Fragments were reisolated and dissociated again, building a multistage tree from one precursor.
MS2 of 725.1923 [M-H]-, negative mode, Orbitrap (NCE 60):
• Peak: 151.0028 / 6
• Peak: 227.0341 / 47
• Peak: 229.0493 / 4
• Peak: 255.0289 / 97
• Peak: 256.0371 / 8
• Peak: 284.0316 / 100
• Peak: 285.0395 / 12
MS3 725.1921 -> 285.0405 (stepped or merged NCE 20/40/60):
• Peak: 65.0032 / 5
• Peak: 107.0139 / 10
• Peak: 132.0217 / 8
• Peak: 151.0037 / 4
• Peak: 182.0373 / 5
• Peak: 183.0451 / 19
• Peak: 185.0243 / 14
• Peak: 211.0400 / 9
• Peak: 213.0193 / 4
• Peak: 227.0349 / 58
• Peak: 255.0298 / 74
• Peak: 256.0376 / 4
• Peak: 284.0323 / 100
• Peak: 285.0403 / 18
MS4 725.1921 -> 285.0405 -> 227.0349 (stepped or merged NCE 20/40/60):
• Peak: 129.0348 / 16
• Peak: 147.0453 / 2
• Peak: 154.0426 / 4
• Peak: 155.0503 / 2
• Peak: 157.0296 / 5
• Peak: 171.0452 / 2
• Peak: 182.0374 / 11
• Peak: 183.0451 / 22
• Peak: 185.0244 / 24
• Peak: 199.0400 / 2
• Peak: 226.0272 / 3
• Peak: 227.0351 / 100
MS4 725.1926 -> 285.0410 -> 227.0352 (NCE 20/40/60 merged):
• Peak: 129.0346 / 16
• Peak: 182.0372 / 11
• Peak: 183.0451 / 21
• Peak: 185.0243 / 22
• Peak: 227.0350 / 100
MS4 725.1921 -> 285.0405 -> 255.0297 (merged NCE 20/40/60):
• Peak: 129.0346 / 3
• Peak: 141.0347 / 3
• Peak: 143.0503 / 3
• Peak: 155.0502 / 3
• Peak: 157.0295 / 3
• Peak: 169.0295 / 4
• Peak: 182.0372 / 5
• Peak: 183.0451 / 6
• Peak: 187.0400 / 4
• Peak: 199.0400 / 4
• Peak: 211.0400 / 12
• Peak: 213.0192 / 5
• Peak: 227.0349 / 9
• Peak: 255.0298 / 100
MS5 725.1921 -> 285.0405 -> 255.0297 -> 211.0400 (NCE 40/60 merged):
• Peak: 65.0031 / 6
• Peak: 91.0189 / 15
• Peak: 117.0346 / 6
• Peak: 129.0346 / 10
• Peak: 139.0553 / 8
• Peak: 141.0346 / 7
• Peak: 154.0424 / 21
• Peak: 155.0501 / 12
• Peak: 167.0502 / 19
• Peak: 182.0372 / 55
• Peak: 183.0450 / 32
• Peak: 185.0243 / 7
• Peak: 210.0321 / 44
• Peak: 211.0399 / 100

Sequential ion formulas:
C32H37O19- -(C17H28O13)-> C15H9O6- -(C2H2O2)-> C13H7O4-
C32H37O19- -(C17H28O13)-> C15H9O6- -(C2H2O2)-> C13H7O4-
C32H37O19- -(C17H28O13)-> C15H9O6- -(CH2O)-> C14H7O5- -(CO2)-> C13H7O3-
Question: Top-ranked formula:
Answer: C32H38O19
Question: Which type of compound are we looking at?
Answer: Phenylpropanoids and polyketides > Flavonoids
Question: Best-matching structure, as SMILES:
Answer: O=c1c(OC2OC(COC3OC(C)C(O)C(O)C3O)C(O)C(O)C2OC2OCC(O)C(O)C2O)c(-c2ccc(O)cc2)oc2cc(O)cc(O)c12
Question: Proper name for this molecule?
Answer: Camelliaside B
